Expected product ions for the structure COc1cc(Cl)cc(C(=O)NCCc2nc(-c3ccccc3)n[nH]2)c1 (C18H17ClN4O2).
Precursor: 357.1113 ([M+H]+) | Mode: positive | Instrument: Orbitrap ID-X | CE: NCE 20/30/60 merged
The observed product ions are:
intense: 169.0050; 172.0869; 357.1109
moderate: 95.0491; 104.0494; 125.9866; 159.0207; 339.1004
faint: 77.0385; 119.0603; 129.0101; 139.0058
